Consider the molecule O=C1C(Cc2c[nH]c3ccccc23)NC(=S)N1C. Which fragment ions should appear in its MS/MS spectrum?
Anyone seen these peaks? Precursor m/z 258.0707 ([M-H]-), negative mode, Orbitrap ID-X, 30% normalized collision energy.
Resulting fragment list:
intense	128.0045 [C4H4N2OS-]
moderate	57.9753 [CNS-] 129.0124 [C4H5N2OS-]
